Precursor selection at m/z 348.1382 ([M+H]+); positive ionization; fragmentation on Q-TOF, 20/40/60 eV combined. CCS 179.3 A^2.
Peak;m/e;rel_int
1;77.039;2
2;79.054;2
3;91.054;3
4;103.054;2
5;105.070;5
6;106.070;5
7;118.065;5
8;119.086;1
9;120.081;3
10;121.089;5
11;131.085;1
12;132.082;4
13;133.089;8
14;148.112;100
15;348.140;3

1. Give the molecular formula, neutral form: C17H21N3O3S
2. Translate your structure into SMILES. Cc1ccc(C)c(NC(C)C(=O)Nc2cccc(S(N)(=O)=O)c2)c1
